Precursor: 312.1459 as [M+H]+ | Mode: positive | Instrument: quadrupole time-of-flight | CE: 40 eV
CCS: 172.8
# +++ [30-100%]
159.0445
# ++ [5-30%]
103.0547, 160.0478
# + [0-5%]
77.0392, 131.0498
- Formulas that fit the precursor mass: C16H17N5O2 (+1.3 ppm), C13H18FN5O3 (-2.4 ppm), C13H21ClF3N3 (+3.3 ppm), C9H22FN7S2 (+7.7 ppm); 28 CHNOPSFCl formulas within 10 ppm
- Empirical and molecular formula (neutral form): C16H17N5O2
- Fragment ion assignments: 159.0445 C10H7O2+; 103.0547 C8H7+
- What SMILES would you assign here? Cc1c(C(=O)N2CCCC(c3nnn[nH]3)C2)oc2ccccc12
- What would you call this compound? 1-(3-methyl-1-benzofuran-2-carbonyl)-3-(1H-1,2,3,4-tetrazol-5-yl)piperidine
